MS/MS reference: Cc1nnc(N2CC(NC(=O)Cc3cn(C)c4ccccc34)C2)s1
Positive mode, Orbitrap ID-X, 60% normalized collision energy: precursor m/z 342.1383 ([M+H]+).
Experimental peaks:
tall (> 30 %) at m/z 144.081 [C10H10N+].
medium (5–30 %) at m/z 86.006, 128.028 [C4H6N3S+], 154.043 [C6H8N3S+], 171.070 [C6H11N4S+], 197.049 [C7H9N4OS+].
short (≤ 5 %) at m/z 54.034 [C3H4N+], 69.045 [C3H5N2+], 71.990, 95.060 [C5H7N2+], 99.001 [C3H3N2S+], 113.017 [C4H5N2S+].
